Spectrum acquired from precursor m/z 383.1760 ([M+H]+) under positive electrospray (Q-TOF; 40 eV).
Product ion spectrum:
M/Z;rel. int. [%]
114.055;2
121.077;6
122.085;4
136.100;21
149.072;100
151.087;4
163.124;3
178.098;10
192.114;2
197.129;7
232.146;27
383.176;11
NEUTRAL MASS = 382.1675
FRAGMENTS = 232.146 C13H18N3O+, 149.072 C8H9N2O+, 136.100 C8H12N2+
FORMULA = C17H26N4O4S
RDBE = 7
SMILES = CN(C)c1ccc(C(=O)N2CCCC(S(=O)(=O)N3CCOCC3)C2)cn1
